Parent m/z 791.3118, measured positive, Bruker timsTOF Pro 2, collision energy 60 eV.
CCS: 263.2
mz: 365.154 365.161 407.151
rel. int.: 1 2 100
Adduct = [2M+Na]+
Formula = C17H22F2N4O4
Precursor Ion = C34H44F4N8NaO8+
